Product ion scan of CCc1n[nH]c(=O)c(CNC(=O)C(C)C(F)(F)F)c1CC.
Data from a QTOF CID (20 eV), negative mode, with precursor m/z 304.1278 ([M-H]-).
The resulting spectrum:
m/z 120.0251 I 2 | m/z 180.1138 I 20 [C9H14N3O-] | m/z 216.1137 I 7 [C12H14N3O-] | m/z 244.1094 I 100 [C13H14N3O2-] | m/z 264.1157 I 22 [C13H15FN3O2-] |
m/z 284.1217 I 85 [C13H16F2N3O2-] | m/z 304.1274 I 12 [C13H17F3N3O2-]
CCS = 169.6
